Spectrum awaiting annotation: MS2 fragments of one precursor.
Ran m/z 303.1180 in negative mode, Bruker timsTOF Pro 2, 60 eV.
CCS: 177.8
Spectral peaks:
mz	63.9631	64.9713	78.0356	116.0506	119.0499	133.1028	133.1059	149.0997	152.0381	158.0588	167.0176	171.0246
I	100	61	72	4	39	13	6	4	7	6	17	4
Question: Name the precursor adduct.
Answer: [M-H]-
Question: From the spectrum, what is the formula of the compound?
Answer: C16H20N2O2S
Question: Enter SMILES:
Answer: CCC(C)c1ccc(S(=O)(=O)NCc2ccncc2)cc1
